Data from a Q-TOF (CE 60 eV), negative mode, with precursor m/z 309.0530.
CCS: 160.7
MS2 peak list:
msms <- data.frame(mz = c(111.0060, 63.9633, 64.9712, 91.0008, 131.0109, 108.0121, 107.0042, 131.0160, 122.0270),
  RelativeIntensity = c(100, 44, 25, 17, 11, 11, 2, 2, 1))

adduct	[M-H]-
precursor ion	C11H12F3N2O3S-
formula	C11H13F3N2O3S
rdbe	5
groups	amide, sulfonamide, benzene ring, aryl fluoride
smiles	c1(F)c(F)ccc(C(=O)NCCS(=O)(=O)NCC)c1F
